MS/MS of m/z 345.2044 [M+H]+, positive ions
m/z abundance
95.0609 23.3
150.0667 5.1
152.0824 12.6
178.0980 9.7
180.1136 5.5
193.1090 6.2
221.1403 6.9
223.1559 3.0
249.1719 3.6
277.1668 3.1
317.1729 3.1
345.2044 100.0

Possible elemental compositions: C19H27F3O2 (+2.3 ppm), C17H24N6O2 (+3.0 ppm), C14H28N6O2S (-6.7 ppm), C14H25F5N4 (-8.2 ppm); 37 CHNOPSFCl formulas within 10 ppm. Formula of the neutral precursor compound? C17H24N6O2. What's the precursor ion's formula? C17H25N6O2+. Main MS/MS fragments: 221.1403 C11H17N4O+, 193.1090 C9H13N4O+, 178.0980 C9H12N3O+, 152.0824 C7H10N3O+, 95.0609 C5H7N2+. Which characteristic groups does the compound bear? amide, piperazine, pyrazole, pyrimidine. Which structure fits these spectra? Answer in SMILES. CCOc1cc(C)nc(N2CCN(C(=O)C(C)n3cccn3)CC2)n1. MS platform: Bruker timsTOF Pro 2. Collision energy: 20/40/60 eV combined. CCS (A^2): 174.5.
